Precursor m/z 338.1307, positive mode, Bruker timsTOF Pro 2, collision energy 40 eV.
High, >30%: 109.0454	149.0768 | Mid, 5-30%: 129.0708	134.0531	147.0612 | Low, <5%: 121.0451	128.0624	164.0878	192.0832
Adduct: [M+H]+
Neutral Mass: 337.1227
Precursor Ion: C19H17FN3O2+
Fragments: 164.0878 C10H11FN+, 149.0768 C10H10F+, 147.0612 C10H8F+, 134.0531 C9H7F+, 109.0454 C7H6F+
Diagnostic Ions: 109.0454 = fluorobenzyl
Formula: C19H16FN3O2
Rdbe: 13
Groups: amide; nitrile; benzene ring; pyrrolidine; aryl fluoride
Smiles: C(#N)c1ccc(NC(=O)C(=O)N2CCC(c3cccc(F)c3)C2)cc1
